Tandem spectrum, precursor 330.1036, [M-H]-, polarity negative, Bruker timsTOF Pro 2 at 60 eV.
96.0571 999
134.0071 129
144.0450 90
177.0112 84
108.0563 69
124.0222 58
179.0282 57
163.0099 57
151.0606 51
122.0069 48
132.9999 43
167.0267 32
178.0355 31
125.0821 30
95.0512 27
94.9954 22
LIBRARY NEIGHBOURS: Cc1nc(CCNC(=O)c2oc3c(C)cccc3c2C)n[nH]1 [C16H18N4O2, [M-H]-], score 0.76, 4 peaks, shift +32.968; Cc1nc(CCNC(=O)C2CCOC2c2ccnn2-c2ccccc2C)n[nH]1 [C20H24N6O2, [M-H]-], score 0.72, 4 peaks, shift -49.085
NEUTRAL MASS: 331.1103
FORMULA: C15H17N5O2S
FRAGMENTS: 144.0450 C9H6NO-; 134.0071 C7H4NS-; 96.0571 C4H6N3-
SMILES: S1c2ccc(C(=O)NCCc3n[nH]c(C)n3)cc2NC(=O)C1C
